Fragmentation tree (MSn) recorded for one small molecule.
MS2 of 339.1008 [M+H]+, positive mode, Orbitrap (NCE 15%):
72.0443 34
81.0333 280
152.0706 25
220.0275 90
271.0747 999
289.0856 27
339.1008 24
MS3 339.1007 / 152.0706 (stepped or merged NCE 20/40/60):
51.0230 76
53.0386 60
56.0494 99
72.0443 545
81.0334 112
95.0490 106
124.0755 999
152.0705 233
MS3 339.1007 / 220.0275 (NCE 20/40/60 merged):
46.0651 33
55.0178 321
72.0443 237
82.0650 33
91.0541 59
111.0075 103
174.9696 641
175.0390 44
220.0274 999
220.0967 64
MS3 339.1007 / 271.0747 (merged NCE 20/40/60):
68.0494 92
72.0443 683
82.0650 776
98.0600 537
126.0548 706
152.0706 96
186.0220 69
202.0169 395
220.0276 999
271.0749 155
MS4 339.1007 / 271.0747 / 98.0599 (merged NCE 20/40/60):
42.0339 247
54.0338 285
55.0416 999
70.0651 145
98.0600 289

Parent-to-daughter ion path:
C15H19N2O5S+, minus C4H4O gives C11H15N2O4S+, minus C6H7NO3S gives C5H8NO+
Q: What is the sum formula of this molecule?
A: C15H18N2O5S
Q: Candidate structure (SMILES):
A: CN(C)C(=O)c1ccc(S(=O)(=O)N(Cc2ccco2)C2CC2)o1
